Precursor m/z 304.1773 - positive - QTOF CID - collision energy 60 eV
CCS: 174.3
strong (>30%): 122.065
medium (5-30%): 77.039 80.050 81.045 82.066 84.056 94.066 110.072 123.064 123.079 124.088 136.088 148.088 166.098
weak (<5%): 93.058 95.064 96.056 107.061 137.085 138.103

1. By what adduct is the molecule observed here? [M+H]+
2. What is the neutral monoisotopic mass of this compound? 303.1695
3. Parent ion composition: C15H22N5O2+
4. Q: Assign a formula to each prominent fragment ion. 148.088 C8H10N3+; 136.088 C7H10N3+; 110.072 C5H8N3+; 94.066 C6H8N+; 84.056 C3H6N3+
5. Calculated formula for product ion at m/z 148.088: C8H10N3+
6. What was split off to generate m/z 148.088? C7H12N2O2
7. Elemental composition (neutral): C15H21N5O2
8. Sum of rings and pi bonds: 8
9. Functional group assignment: amide
10. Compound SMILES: Cc1cc(C)c(C(=O)NCC2CCC(c3n[nH]c(C)n3)O2)[nH]1
